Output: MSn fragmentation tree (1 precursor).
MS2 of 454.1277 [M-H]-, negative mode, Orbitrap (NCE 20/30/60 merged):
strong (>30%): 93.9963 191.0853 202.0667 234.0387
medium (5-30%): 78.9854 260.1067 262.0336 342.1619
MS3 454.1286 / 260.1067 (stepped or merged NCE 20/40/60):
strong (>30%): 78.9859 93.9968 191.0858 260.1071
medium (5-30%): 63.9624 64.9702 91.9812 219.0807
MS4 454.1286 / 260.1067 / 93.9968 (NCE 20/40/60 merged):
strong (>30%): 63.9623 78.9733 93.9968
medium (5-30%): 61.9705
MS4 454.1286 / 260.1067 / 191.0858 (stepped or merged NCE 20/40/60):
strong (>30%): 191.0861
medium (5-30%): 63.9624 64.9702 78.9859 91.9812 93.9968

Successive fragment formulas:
C20H25FN3O4S2-, minus C10H7FOS gives C10H18N3O3S-, minus C9H14N2O gives CH4NO2S-
C20H25FN3O4S2-, minus C10H7FOS gives C10H18N3O3S-, minus C3H3NO gives C7H15N2O2S-
From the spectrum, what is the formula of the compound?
C20H26FN3O4S2
Any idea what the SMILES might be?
CS(=O)(=O)NCC1CCCCN1C(=O)C1CSC2(c3ccc(F)cc3)CCC(=O)N12
